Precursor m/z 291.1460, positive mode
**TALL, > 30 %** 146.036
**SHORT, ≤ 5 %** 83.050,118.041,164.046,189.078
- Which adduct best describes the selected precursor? [M+H]+
- Candidate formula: C14H18N4O3
- Enter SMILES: CCOC(=O)C(C)C(C)NC(=O)c1cc2ncccn2n1
- Common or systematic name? ethyl 2-methyl-3-({pyrazolo[1,5-a]pyrimidin-2-yl}formamido)butanoate
- MS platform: Bruker timsTOF Pro 2
- Which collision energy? 40 eV
